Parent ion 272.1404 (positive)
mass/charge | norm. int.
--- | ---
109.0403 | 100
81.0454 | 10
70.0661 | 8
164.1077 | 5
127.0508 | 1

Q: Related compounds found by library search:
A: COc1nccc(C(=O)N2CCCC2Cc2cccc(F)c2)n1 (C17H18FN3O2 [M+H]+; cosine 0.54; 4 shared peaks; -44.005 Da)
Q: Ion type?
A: [M+H]+
Q: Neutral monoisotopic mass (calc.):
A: 271.1321
Q: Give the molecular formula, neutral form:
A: C15H17N3O2
Q: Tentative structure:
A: Cc1nc(C(=O)N2CCC(Oc3ccccc3)C2)c[nH]1
Q: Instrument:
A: Bruker timsTOF Pro 2
Q: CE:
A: 40 eV
